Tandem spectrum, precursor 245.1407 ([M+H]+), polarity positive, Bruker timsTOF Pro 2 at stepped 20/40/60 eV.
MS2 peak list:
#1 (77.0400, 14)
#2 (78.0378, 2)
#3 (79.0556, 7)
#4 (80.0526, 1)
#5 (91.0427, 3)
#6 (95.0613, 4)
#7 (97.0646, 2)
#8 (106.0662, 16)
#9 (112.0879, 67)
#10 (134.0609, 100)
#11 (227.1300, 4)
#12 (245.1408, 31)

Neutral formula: C13H16N4O
Contained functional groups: amide; pyridine; pyrazole
Substance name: N-(3,4-dimethyl-1H-pyrazol-5-yl)-2-(5-methylpyridin-3-yl)acetamide
Report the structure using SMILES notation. Cc1cncc(CC(=O)Nc2[nH]nc(C)c2C)c1
